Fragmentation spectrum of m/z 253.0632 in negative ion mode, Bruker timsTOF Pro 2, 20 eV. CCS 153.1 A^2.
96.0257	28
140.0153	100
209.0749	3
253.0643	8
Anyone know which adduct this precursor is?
[M-H]-
Neutral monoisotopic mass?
254.0703
Determine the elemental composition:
C11H11FN2O4
Which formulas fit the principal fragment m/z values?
209.0749 C10H10FN2O2-, 96.0257 C5H3FN-
Ring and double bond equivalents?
7
Groups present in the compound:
carboxylic acid; amide; pyridine; morpholine; aryl fluoride
What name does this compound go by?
4-(5-fluoropyridine-3-carbonyl)morpholine-3-carboxylic acid
Proposed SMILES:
c1(C(=O)N2CCOCC2C(=O)O)cncc(F)c1
